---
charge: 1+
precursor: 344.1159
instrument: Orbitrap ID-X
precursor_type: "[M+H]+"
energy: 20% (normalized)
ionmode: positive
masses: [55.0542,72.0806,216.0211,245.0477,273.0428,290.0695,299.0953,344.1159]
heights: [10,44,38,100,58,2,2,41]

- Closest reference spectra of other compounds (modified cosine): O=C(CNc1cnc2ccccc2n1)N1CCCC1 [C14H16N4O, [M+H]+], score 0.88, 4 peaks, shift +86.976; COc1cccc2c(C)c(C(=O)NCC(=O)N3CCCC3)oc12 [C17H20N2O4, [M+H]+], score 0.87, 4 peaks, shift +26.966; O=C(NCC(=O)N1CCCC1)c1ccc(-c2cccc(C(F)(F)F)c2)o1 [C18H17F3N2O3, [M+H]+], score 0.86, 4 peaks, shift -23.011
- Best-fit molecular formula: C18H18ClN3O2
- Note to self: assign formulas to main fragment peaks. 273.0428 C14H10ClN2O2+; 245.0477 C13H10ClN2O+; 216.0211 C12H7ClNO+; 72.0806 C4H10N+; 55.0542 C4H7+
- Structure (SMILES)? O=C(CNC(=O)c1cncc(-c2ccc(Cl)cc2)c1)NCC1CC1
